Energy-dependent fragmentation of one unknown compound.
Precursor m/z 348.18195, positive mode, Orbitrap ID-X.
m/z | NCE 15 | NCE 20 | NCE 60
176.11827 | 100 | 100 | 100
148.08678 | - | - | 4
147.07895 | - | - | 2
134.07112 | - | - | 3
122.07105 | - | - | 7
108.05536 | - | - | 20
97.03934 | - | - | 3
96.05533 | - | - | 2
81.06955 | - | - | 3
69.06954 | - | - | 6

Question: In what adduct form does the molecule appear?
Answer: [M+H]+
Question: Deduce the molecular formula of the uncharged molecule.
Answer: C20H21N5O
Question: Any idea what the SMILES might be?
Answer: c1ccc(-c2cc(OCC3CCN(c4cnccn4)CC3)ncn2)cc1
